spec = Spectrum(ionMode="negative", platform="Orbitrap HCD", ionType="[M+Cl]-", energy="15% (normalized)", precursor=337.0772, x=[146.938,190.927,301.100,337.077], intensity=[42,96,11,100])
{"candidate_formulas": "C8H17ClF2N6O2 (+2.8 ppm), C16H18N2O2S (-3.6 ppm), C9H23N2O5PS (+4.2 ppm); 24 CHNOPSFCl formulas within 5 ppm", "formula": "C16H18N2O2S", "fragments": "301.100 C16H17N2O2S-", "neutral_losses": "ClH (hydrogen chloride) to 301.100", "name": "N-{3-[(phenylacetyl)amino]propyl}thiophene-2-carboxamide", "smiles": "O=C(Cc1ccccc1)NCCCNC(=O)c1cccs1"}
